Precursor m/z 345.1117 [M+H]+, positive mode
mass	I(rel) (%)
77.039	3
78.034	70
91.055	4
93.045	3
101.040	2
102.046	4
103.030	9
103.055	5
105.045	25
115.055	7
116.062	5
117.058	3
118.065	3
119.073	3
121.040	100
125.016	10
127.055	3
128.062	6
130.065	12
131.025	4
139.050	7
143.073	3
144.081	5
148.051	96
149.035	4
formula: C17H17ClN4O2
fragments: 148.051 C7H6N3O+, 130.065 C9H8N+, 125.016 C7H6Cl+, 121.040 C6H5N2O+, 115.055 C9H7+, 105.045 C6H5N2+, 103.030 C6H3N2+, 78.034 C5H4N+
smiles: NC(=O)c1ccc(C(=O)N2CCNCC2c2ccccc2Cl)nc1
instrument: Bruker timsTOF Pro 2
collision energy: 60 eV
ccs: 181.9
